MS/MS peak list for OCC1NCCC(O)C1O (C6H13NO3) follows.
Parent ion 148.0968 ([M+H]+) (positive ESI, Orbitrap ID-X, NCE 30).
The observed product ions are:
major: 86.060, 112.076, 130.086, 148.097
moderate: 71.049, 82.065, 84.081, 94.065
